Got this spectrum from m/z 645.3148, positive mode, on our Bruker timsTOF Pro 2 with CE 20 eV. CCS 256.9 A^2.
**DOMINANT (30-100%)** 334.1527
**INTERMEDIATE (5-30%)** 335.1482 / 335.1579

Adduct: [2M+Na]+
Formula: C18H21N3O2
